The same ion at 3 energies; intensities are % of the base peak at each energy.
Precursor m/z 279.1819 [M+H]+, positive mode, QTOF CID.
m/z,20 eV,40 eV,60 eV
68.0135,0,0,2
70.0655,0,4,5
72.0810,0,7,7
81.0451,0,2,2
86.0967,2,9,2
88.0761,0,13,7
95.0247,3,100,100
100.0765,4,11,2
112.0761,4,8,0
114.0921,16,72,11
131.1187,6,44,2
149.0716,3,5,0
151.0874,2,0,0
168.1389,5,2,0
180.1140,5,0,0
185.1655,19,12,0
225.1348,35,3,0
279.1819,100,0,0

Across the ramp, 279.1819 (C14H23N4O2+) is the base peak at the low end and 95.0247 (C4H3N2O+) at the high end.
FRAGMENTS: 225.1348 C10H17N4O2+, 185.1655 C10H21N2O+, 131.1187 C6H15N2O+, 114.0921 C6H12NO+, 100.0765 C5H10NO+, 95.0247 C4H3N2O+, 88.0761 C4H10NO+
FORMULA: C14H22N4O2
SMILES: C1(CN(CC2CC2)C(=O)c2cn[nH]c2)CN(C)CCO1
